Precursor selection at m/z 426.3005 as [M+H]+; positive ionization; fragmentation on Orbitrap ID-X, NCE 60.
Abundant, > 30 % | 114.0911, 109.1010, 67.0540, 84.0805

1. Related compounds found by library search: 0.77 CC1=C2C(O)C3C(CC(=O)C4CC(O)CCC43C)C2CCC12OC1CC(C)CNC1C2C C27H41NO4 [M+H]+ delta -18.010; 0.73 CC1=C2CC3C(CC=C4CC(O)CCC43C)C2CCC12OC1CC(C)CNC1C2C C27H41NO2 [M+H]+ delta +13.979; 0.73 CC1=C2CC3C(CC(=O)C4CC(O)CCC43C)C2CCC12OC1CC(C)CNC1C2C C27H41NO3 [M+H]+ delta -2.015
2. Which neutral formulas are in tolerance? C27H39NO3 (+0.5 ppm), C20H45ClN3O2P (-1.3 ppm), C17H40FN7O2S (-3.8 ppm); 18 CHNOPSFCl formulas within 5 ppm
3. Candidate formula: C27H39NO3
4. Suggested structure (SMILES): CC1=C2C(=O)C3C(CC=C4CC(O)CCC43C)C2CCC12OC1CC(C)CNC1C2C
5. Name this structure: Jervine
